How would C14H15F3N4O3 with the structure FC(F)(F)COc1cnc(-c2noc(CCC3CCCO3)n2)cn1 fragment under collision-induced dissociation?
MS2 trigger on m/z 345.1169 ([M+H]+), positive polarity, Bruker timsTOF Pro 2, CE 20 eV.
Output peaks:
81.0708=8,
84.0453=30,
126.0919=25,
127.0759=29,
219.0495=11,
220.0336=25,
327.1070=8,
345.1174=100
CCS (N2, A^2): 175.2
